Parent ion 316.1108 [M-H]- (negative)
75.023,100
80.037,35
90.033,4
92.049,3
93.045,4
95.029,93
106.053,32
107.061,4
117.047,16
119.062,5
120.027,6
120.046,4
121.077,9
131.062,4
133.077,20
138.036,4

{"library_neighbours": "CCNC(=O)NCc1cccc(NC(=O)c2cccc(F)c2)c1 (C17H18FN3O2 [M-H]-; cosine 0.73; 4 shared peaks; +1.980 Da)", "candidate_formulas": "C18H20ClNO2 (-0.6 ppm), C16H16FN3O3 (+1.6 ppm), C9H13F2N9O2 (+6.5 ppm), C9H21F2N5OS2 (+7.9 ppm), C14H15F4N3O (+9.3 ppm); 50 CHNOPSFCl formulas within 10 ppm", "formula": "C16H16FN3O3", "rdbe": "10", "smiles": "O=C(O)c1cn[nH]c1C1CCCCN1C(=O)c1cccc(F)c1", "name": "5-[1-(3-fluorobenzoyl)piperidin-2-yl]-1H-pyrazole-4-carboxylic acid", "instrument": "Bruker timsTOF Pro 2", "collision_energy": "60 eV", "ccs": "169.3"}
